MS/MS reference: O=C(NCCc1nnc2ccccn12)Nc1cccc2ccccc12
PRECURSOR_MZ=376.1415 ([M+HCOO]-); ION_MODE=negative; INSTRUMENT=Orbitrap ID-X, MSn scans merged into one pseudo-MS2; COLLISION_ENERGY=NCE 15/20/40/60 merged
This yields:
HIGH, over 30%	142.0660 [C10H8N-], 330.1352 [C19H16N5O-]
MID, 5 to 30%	41.9983 [CNO-], 132.0566 [C7H6N3-], 187.0622 [C9H7N4O-]
LOW, up to 5%	44.9977, 91.0302, 140.0506 [C10H6N-]
